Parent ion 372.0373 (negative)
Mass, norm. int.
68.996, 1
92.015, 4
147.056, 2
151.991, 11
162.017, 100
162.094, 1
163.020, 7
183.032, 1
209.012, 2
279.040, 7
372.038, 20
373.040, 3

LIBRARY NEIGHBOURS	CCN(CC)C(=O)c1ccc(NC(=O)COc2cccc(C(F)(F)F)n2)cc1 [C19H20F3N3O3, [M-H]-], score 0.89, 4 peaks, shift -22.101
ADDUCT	[M-H]-
FORMULA	C15H11ClF3N3O3
SMILES	CNC(=O)c1cc(NC(=O)c2ccc(C(F)(F)F)[nH]c2=O)ccc1Cl
INSTRUMENT	Bruker timsTOF Pro 2
COLLISION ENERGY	40 eV
CCS	182.2
